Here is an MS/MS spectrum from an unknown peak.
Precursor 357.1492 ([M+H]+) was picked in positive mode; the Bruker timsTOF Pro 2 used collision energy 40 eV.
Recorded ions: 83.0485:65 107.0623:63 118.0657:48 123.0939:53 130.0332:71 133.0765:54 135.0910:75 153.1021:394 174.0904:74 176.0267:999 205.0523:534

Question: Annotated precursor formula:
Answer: C19H22ClN4O+
Question: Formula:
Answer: C19H21ClN4O
Question: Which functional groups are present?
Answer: secondary amine, benzene ring, pyridine, imidazole, aryl chloride
Question: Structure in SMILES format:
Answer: Cn1ccnc1C1OCCC1CNCc1cc(Cl)cc2cccnc12
